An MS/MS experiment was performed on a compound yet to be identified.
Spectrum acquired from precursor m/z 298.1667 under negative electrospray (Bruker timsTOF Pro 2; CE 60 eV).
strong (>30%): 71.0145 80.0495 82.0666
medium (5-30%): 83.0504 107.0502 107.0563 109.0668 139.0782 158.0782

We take [M-H]-, so the intact neutral weighs 298.1667 + 1.0073 = 299.1740 Da.
10 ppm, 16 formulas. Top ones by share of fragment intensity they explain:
C16H21N5O -2.1 ppm, 76%
C15H25NO5 +2.4 ppm, 80%
C13H22FN5O2 -5.9 ppm, 80%
C14H26N3O2P -7.6 ppm, 80%
C15H26ClN3O -8.2 ppm, 76%
Coverage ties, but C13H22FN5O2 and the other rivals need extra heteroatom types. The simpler C15H25NO5 is right (+2.4 ppm; RDBE 4).
Fragment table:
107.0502 C7H7O-, loss of C8H17NO4
83.0504 C5H7O-, loss of C10H17NO4
82.0666 C5H8N-, loss of C10H16O5
80.0495 C5H6N-, loss of C10H18O5
71.0145 C3H3O2-, loss of C12H21NO3
ID: COCC1(C(=O)O)CCCN1C(=O)CCC1CCOCC1  FORMULA: C15H25NO5
